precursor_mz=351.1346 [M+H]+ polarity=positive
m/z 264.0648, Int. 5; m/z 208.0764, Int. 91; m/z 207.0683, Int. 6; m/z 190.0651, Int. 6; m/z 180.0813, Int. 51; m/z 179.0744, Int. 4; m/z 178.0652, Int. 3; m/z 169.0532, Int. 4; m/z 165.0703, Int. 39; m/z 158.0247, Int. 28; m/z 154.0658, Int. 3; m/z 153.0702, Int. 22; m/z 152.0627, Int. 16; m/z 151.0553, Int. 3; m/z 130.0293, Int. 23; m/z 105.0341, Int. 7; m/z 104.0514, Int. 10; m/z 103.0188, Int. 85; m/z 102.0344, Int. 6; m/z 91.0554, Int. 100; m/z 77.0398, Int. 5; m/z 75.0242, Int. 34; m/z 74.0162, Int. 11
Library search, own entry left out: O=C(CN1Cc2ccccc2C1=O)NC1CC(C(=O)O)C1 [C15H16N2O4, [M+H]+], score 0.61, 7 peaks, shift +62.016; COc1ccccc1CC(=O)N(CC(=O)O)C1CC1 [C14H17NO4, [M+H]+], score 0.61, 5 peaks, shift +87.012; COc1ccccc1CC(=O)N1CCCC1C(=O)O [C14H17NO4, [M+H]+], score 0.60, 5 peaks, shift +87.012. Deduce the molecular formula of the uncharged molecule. C20H18N2O4. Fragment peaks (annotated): 208.0764 C14H10NO+, 180.0813 C13H10N+, 158.0247 C9H4NO2+, 130.0293 C8H4NO+, 103.0188 C7H3O+, 91.0554 C7H7+, 75.0242 C6H3+, 74.0162 C6H2+. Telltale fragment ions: 105.0341 = benzoyl; 91.0554 = benzyl/tropylium. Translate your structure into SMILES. C1(=O)c2ccc(C(=O)N3CCOCC3)cc2C(=O)N1Cc1ccccc1. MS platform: Bruker timsTOF Pro 2. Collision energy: 60 eV. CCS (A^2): 191.3.
